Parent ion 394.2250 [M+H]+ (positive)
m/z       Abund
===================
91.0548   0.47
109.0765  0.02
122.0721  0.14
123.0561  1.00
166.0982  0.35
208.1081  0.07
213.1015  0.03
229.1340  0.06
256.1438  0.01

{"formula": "C22H27N5O2", "fragments": "166.0982 C8H12N3O+, 123.0561 C6H7N2O+, 91.0548 C7H7+", "rdbe": "12", "smiles": "Cc1nn(Cc2ccccc2)c(C)c1C1COCCN1C(=O)c1cc(C)n(C)n1", "instrument": "Bruker timsTOF Pro 2", "collision_energy": "40 eV", "ccs": "201.7"}
